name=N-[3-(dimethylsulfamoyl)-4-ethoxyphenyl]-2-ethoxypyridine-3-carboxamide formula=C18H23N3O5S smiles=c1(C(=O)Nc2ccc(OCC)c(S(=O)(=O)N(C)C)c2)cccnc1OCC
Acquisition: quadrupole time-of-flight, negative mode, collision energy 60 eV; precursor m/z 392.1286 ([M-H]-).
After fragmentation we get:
78.036 256 C5H4N-
93.021 127
94.030 112 C5H4NO-
106.030 800 C6H4NO-
107.037 968
121.014 232
134.021 158
134.025 999 C7H4NO2-
134.029 136
134.040 135
149.009 298
149.014 288
169.990 138
177.065 139
214.041 125
241.025 224
